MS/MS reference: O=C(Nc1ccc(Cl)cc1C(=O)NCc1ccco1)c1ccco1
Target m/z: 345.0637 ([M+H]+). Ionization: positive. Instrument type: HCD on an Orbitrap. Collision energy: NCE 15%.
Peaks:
248.011:999 81.033:323 98.060:151
